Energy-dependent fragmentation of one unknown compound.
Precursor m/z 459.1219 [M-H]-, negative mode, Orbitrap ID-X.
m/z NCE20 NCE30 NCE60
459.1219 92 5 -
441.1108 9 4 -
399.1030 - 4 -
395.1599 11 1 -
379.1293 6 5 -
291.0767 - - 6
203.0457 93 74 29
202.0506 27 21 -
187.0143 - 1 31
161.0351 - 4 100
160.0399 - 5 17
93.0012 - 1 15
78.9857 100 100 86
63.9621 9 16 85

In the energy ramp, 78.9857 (CH3O2S-) starts as the base peak and 161.0351 (C8H5N2O2-) ends as it.
What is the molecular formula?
C22H24N2O7S
Which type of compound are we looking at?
Organoheterocyclic compounds > Isoindoles and derivatives > Isoindolines
Putative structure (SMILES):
CCOc1cc(C(CS(C)(=O)=O)N2C(=O)c3cccc(NC(C)=O)c3C2=O)ccc1OC
Structure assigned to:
Apremilast
